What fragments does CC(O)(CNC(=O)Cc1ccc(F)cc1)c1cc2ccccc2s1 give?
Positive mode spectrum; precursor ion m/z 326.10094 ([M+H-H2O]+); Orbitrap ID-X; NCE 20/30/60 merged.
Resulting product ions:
strong (>30%): 109.04454 190.06847
medium (5-30%): 147.02617 149.04175 173.04200 326.10103
weak (<5%): 42.03365 134.01825
